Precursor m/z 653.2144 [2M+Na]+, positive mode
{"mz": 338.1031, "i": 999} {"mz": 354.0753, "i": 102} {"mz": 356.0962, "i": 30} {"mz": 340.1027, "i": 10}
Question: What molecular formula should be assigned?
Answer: C15H14FN5O2
Question: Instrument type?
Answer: Bruker timsTOF Pro 2
Question: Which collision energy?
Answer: 20 eV
Question: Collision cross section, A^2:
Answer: 251.5
